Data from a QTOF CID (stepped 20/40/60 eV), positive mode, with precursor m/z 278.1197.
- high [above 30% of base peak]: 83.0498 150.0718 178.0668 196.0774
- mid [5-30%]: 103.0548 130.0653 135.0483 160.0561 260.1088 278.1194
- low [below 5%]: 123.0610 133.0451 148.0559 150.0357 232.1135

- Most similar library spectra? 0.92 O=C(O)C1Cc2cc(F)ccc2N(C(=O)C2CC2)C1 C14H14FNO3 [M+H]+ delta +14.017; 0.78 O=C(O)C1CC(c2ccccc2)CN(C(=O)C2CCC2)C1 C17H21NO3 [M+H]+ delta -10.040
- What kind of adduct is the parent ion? [M+H]+
- Formulas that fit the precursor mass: C15H16FNO3 (+3.6 ppm), C12H21Cl2N3 (+4.2 ppm), C18H15NO2 (+7.7 ppm); 21 CHNOPSFCl formulas within 10 ppm
- Identify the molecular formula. C15H16FNO3
- Major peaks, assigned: 196.0774 C10H11FNO2+, 178.0668 C10H9FNO+, 150.0718 C9H9FN+, 135.0483 C8H6FN+, 83.0498 C5H7O+
- What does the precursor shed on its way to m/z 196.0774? C5H6O
- Output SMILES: C1CCC1C(=O)N1CC(C(=O)O)Cc2cc(F)ccc21
